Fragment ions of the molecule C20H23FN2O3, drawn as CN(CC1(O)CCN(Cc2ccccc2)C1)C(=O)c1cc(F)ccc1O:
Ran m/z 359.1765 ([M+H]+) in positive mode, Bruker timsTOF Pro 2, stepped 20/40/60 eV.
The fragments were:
>30% at m/z 91.0548; 172.1127; 359.1776.
5-30% at m/z 139.0197; 160.1129; 221.1652.
<5% at m/z 84.0810.
Collision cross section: 180.6
